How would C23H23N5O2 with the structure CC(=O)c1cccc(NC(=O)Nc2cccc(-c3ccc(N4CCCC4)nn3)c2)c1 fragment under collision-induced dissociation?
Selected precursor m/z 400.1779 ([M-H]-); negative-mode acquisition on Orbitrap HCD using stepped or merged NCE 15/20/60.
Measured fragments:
major (above 30% of base peak): 134.0600
moderate (5-30%): 160.0391 239.1283
minor (below 5%): 41.0027 92.0497 400.1755
